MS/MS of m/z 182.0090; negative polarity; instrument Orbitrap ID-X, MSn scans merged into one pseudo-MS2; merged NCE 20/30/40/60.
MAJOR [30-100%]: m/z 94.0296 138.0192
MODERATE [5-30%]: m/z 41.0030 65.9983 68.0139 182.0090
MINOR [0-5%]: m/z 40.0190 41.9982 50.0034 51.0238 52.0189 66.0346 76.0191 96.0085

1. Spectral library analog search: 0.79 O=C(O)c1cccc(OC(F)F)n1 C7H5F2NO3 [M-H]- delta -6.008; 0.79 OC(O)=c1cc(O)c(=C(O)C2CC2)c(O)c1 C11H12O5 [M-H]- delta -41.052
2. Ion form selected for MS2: [M-H]-
3. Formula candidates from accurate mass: C5H7F2NO2S (-1.5 ppm), C7H5NO5 (-2.7 ppm), C8H6FNOS (+4.7 ppm)
4. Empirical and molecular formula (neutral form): C7H5NO5
5. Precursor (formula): C7H4NO5-
6. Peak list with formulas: 138.0192 C6H4NO3-; 94.0296 C5H4NO-; 66.0346 C4H4N-
7. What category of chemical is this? Organoheterocyclic compounds > Pyridines and derivatives > Pyridinecarboxylic acids and derivatives
8. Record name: Chelidamic acid
9. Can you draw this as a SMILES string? O=C(O)c1cc(=O)cc(C(=O)O)[nH]1
